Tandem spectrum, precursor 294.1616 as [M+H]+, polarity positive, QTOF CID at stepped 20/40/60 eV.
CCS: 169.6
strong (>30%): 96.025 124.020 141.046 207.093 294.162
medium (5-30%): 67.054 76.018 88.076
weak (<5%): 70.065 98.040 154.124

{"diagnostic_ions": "70.065 = pyrrolinium (proline/pyrrolidine immonium)", "formula": "C15H20FN3O2", "groups": "amide, alcohol, tertiary amine, pyridine, pyrrolidine, aryl fluoride", "smiles": "O=C(NC1CCCC1N1CCC(O)C1)c1cncc(F)c1", "name": "5-fluoro-N-[(1R,2S)-2-(3-hydroxypyrrolidin-1-yl)cyclopentyl]pyridine-3-carboxamide"}
